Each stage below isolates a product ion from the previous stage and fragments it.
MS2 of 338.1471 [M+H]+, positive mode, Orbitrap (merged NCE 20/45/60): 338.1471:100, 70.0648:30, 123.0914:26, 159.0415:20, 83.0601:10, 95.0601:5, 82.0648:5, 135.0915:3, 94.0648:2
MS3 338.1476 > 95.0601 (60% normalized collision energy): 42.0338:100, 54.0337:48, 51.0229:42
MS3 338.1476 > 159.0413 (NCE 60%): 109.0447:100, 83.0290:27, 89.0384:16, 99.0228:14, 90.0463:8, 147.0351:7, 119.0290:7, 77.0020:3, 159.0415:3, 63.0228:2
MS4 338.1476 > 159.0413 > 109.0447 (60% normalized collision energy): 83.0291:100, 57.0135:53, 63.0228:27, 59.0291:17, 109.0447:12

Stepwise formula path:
C17H19F3N3O+ -(C12H12F3NO)-> C5H7N2+
C17H19F3N3O+ -(C9H13N3O)-> C8H6F3+ -(CF2)-> C7H6F+
FORMULA: C17H18F3N3O
SMILES: Cc1nccn1CC1CN(C(=O)Cc2cccc(C(F)(F)F)c2)C1
